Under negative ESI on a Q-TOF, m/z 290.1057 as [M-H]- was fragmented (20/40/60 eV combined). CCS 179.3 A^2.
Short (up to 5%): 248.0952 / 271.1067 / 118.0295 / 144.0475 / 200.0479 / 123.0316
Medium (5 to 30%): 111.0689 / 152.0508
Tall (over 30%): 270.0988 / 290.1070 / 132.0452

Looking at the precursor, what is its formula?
C13H13FN5O2-
Identify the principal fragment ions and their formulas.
271.1067 C13H13N5O2-, 270.0988 C13H12N5O2-, 248.0952 C11H11FN5O-, 132.0452 C8H6NO-
Which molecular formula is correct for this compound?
C13H14FN5O2
Which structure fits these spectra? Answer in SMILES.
CC(=O)Nc1cc(C(=O)Nc2nc(C)nn2C)ccc1F
